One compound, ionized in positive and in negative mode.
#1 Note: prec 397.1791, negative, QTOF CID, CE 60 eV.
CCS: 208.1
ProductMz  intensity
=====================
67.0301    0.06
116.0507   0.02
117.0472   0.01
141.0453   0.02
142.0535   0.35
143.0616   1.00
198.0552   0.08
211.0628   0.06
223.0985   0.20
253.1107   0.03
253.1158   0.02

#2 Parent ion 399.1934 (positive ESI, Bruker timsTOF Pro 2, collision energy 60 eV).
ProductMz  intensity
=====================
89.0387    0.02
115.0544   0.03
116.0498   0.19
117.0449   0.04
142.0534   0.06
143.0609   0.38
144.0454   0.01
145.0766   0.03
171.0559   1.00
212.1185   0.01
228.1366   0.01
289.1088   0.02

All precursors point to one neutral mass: 398.1864 from 397.1791 as [M-H]-; 398.1861 from 399.1934 as [M+H]+.
{"formula": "C23H22N6O", "fragments": "from the [M-H]- precursor, 223.0985 C13H11N4-; 211.0628 C11H7N4O-; 198.0552 C10H6N4O-; 143.0616 C9H7N2-; 142.0535 C9H6N2-", "smiles": "O=C(Nc1cccc(-c2nnc3n2CCCCC3)c1)c1ccc(-n2cccn2)cc1", "name": "4-(1H-pyrazol-1-yl)-N-(3-{5H,6H,7H,8H,9H-[1,2,4]triazolo[4,3-a]azepin-3-yl}phenyl)benzamide"}
